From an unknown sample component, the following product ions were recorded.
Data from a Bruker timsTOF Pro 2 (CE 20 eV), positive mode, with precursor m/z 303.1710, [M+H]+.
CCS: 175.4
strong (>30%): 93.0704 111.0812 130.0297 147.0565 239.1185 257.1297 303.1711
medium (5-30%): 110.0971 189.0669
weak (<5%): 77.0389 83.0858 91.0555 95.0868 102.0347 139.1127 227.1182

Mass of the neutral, [M+H]+ basis: 303.1710 - 1.0073 = 302.1637 Da
21 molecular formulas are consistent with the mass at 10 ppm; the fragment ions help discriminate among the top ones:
C17H22N2O3 +2.3 ppm, 79%
C12H23ClN6O +5.1 ppm, 67%
C11H23N6O2P +5.7 ppm, 64%
C12H20F2N6O -9.7 ppm, 56%
Formula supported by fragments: C17H22N2O3, +2.3 ppm, RDBE 8.
Subformula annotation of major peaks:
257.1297 C15H17N2O2+, loss of ethanol (C2H6O)
239.1185 C15H15N2O+, loss of C2H8O2
147.0565 C8H7N2O+, loss of C9H16O2
130.0297 C8H4NO+, loss of C9H19NO2
111.0812 C7H11O+, loss of C10H12N2O2
110.0971 C7H12N+, loss of C10H11NO3
93.0704 C7H9+, loss of C10H14N2O3
Cleavage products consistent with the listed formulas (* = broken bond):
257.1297 *C1CC(CO)(NC(=O)c2cccc(C#N)c2)C1(C)C
239.1185 *CC1(NC(=O)c2cccc(C#N)c2)CC(*)C1(C)C
147.0565 *NC(=O)c1cccc(C#N)c1
130.0297 *C(=O)c1cccc(C#N)c1
Pretty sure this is CCOC1CC(CO)(NC(=O)c2cccc(C#N)c2)C1(C)C - formula checks out as C17H22N2O3.
